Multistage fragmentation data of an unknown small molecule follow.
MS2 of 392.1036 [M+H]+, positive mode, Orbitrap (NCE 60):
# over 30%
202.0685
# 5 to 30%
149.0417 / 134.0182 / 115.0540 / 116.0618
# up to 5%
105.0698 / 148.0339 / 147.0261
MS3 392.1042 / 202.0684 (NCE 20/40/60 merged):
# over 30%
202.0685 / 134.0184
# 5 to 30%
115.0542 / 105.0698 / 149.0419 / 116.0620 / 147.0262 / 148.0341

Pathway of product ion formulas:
C19H17F3N3OS+, minus C7H5F3N2O gives C12H12NS+
Predicted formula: C19H16F3N3OS. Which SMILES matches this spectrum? Cc1sc(CCNC(=O)c2ccc(C(F)(F)F)nc2)nc1-c1ccccc1.
